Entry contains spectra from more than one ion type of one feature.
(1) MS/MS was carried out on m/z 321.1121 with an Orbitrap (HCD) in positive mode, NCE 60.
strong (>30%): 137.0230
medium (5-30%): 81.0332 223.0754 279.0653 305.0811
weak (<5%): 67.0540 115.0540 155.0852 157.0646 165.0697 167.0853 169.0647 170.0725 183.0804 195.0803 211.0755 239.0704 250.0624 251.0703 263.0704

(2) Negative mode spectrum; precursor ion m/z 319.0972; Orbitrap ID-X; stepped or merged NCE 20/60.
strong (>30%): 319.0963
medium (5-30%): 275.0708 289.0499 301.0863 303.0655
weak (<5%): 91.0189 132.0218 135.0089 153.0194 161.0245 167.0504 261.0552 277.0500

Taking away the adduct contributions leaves 320.1048 from 321.1121 as [M+H]+, 320.1045 from 319.0972 as [M-H]-.
Assigned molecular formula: C20H16O4
Peak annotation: from the [M-H]- precursor, 303.0655 C19H11O4-; 301.0863 C20H13O3-; 289.0499 C18H9O4-; 275.0708 C18H11O3-; 91.0189 C6H3O-
Tentative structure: CC1(C)C=Cc2cc(-c3coc4cc(O)ccc4c3=O)ccc2O1
Q: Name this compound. Corylin
In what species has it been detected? Cullen corylifolium, Erythrina sigmoidea, Erythrina sacleuxii and others
